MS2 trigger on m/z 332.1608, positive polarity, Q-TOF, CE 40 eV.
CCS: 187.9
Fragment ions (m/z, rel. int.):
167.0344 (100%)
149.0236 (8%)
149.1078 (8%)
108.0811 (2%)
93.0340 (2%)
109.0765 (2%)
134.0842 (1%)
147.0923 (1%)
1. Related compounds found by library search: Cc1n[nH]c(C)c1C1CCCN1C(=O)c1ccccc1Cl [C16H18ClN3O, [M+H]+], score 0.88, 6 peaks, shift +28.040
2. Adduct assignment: [M+H]+
3. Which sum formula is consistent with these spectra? C17H21N3O4
4. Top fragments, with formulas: 167.0344 C8H7O4+, 149.1078 C9H13N2+, 149.0236 C8H5O3+
5. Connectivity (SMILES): c1c(C(=O)N2CCCC2c2cnn(C)c2C)oc(CC)c1C(=O)O
